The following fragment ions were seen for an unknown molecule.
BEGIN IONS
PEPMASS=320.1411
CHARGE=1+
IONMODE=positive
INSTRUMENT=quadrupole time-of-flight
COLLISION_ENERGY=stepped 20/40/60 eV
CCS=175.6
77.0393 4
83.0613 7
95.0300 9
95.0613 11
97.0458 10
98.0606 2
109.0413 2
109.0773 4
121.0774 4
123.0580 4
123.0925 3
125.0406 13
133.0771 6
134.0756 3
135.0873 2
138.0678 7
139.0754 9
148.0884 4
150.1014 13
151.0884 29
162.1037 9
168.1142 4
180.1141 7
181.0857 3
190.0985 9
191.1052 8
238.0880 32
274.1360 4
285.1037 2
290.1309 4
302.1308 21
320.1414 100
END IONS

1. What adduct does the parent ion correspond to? [M+H]+
2. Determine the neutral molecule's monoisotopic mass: 319.1332
3. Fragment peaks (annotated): 302.1308 C16H17FN3O2+, 238.0880 C12H13FNO3+, 150.1014 C8H12N3+
4. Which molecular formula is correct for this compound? C16H18FN3O3
5. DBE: 9
6. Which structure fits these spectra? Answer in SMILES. Cn1nccc1C1OCCC1NC(=O)COc1ccccc1F
7. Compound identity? 2-(2-fluorophenoxy)-N-[(2S,3S)-2-(1-methyl-1H-pyrazol-5-yl)oxolan-3-yl]acetamide
